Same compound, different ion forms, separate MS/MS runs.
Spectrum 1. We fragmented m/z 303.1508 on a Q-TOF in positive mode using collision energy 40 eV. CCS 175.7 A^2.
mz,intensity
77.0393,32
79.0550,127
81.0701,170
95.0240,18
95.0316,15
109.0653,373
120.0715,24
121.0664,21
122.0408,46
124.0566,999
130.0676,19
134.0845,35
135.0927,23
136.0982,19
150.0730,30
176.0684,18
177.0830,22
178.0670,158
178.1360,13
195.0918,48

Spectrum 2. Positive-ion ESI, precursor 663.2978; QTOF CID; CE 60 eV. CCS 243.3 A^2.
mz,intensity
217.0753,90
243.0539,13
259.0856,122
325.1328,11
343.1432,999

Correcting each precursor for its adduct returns 320.1541 from 303.1508 as [M+H-H2O]+, 320.1543 from 663.2978 as [2M+Na]+.
What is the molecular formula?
C17H21FN2O3
Peak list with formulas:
from the [M+H-H2O]+ precursor, 178.0670 C10H9FNO+, 124.0566 C7H7FN+, 122.0408 C7H5FN+, 109.0653 C7H9O+, 81.0701 C6H9+
Identify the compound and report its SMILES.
O=C(CC1(O)CCCC1)NC1CCN(c2ccccc2F)C1=O
Which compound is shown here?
N-[1-(2-fluorophenyl)-2-oxopyrrolidin-3-yl]-2-(1-hydroxycyclopentyl)acetamide
